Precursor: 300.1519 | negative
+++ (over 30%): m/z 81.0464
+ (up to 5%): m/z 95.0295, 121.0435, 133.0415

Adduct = [M-H]-
Candidate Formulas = C17H20FN3O (+0.5 ppm), C15H25FNO2P (-5.0 ppm), C10H17F2N9 (+5.6 ppm), C16H25ClFNO (-5.6 ppm); 21 CHNOPSFCl formulas within 10 ppm
Formula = C17H20FN3O
Precursor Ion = C17H19FN3O-
Smiles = Cc1cnn(CCC(=O)NC(c2ccc(F)cc2)C2CC2)c1
Instrument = Bruker timsTOF Pro 2
Collision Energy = 60 eV
Ccs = 172.7
